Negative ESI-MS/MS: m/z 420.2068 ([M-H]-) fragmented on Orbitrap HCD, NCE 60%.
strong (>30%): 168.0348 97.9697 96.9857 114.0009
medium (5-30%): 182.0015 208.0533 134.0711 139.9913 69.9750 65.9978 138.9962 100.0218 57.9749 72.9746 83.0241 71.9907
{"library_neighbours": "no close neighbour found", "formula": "C20H31N5O3S", "class": "N-arylamides", "groups": "amide, piperidine, pyrrolidine, thiazole", "smiles": "CCCCNC(=O)C1CCN(c2nc(NC(C)=O)c(C(=O)N3CCCC3)s2)CC1", "name": "N-BUTYL-1-[4-ACETAMIDO-5-(PYRROLIDINE-1-CARBONYL)-1,3-THIAZOL-2-YL]PIPERIDINE-4-CARBOXAMIDE"}
